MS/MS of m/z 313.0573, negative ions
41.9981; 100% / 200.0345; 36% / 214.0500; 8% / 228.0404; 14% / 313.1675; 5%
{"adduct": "[M-H]-", "candidate_formulas": "C14H10N4O5 (-1.7 ppm), C13H14O9 (+2.5 ppm), C15H11FN4OS (+2.6 ppm), C15H14N4S2 (-4.5 ppm), C9H13F3N4O3S (-4.7 ppm); 33 CHNOPSFCl formulas within 5 ppm", "formula": "C14H10N4O5", "fragments": "228.0404 C11H6N3O3-, 200.0345 C11H6NO3-, 41.9981 CNO-", "diagnostic_ions": "41.9981 = cyanate", "name": "dantrolene", "smiles": "O=C1CN(N=Cc2ccc(-c3ccc([N+](=O)[O-])cc3)o2)C(=O)N1", "instrument": "Orbitrap ID-X", "collision_energy": "NCE 30"}
